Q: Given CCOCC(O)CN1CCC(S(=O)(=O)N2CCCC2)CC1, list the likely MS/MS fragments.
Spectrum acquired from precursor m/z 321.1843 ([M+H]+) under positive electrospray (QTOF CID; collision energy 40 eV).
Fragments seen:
# Dominant, above 30% of base peak
98.0969
# Intermediate, 5-30%
70.0657,84.0813,96.0813,122.0968,142.1232,186.1491
# Minor, below 5%
140.1075,178.0538,250.1115,275.1426
Collision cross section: 174.7
